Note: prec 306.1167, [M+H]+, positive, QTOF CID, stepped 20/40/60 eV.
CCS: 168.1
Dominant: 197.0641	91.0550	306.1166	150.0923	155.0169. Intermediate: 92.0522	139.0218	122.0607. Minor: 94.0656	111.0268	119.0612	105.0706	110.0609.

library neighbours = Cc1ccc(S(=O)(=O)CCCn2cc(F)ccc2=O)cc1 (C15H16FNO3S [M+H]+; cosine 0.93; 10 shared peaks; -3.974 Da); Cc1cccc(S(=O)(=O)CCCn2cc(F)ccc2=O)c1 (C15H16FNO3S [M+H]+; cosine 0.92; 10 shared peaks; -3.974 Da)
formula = C16H19NO3S
fragments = 197.0641 C10H13O2S+; 155.0169 C7H7O2S+; 150.0923 C9H12NO+; 139.0218 C7H7OS+; 91.0550 C7H7+
groups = sulfone, benzene ring, pyridine
smiles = Cc1ccc(S(=O)(=O)CCCn2cccc(C)c2=O)cc1
name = 3-methyl-1-[3-(4-methylbenzenesulfonyl)propyl]-1,2-dihydropyridin-2-one
